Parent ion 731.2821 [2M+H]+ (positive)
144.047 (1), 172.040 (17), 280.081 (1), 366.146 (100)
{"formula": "C20H19N3O4", "precursor_ion": "C40H39N6O8+", "smiles": "CN(C)C(=O)COc1ccc(NC(=O)c2cc3ccccc3c(=O)[nH]2)cc1", "name": "N-{4-[(dimethylcarbamoyl)methoxy]phenyl}-1-oxo-1,2-dihydroisoquinoline-3-carboxamide", "instrument": "Bruker timsTOF Pro 2", "collision_energy": "40 eV", "ccs": "261.4"}
